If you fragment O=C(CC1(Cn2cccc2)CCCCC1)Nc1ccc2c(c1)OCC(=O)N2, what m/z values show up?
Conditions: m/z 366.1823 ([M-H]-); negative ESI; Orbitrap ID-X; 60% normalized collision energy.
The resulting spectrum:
66.034 100 C4H4N-
120.032 7 C6H4N2O-
121.040 43 C6H5N2O-
133.040 6 C7H5N2O-
135.055 32 C7H7N2O-
148.027 18 C7H4N2O2-
163.050 5 C8H7N2O2-
271.143 9 C16H19N2O2-
